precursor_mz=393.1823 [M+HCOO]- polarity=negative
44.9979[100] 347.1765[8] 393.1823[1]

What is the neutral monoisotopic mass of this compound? 348.1838. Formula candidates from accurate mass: C14H26ClFN6O (+0.1 ppm), C22H24N2O2 (+0.9 ppm), C19H25FN2O3 (-2.4 ppm), C10H27F2N6O3P (-2.7 ppm), C20H29O3P (-3.8 ppm); 21 CHNOPSFCl formulas within 5 ppm. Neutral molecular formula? C22H24N2O2. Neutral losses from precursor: CH2O2 (formic acid from the adduct) to 347.1765. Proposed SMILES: CCn1cc(C(=O)NCC2(C(O)c3ccccc3)CC2)c2ccccc21. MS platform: Orbitrap ID-X. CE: NCE 15%.
